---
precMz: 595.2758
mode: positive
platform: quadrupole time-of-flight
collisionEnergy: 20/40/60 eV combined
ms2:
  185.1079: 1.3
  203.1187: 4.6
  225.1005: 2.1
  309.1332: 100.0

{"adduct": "[2M+Na]+", "neutral_mass": "286.1430", "formula": "C15H18N4O2", "precursor_ion": "C30H36N8NaO4+", "smiles": "Cc1nc(C2(NC(=O)c3ccccn3)CCCCC2)no1", "name": "N-[1-(5-methyl-1,2,4-oxadiazol-3-yl)cyclohexyl]pyridine-2-carboxamide"}
